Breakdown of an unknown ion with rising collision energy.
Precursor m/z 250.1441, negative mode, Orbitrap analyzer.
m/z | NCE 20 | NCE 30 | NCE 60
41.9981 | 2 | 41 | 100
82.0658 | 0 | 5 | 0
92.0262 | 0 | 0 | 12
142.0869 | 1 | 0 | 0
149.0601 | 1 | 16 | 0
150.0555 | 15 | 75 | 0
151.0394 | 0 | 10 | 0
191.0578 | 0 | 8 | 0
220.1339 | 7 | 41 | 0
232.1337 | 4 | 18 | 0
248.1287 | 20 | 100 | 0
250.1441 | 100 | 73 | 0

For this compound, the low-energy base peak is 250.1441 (C14H20NO3-) and the high-energy base peak is 41.9981 (CNO-).
{"adduct": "[M-H]-", "fragments": "232.1337 C14H18NO2-; 220.1339 C13H18NO2-; 150.0555 C8H8NO2-; 149.0601 C9H9O2-; 92.0262 C6H4O-; 41.9981 CNO-", "formula": "C14H21NO3", "smiles": "COc1cccc(C(=O)NC(CO)CC(C)C)c1"}
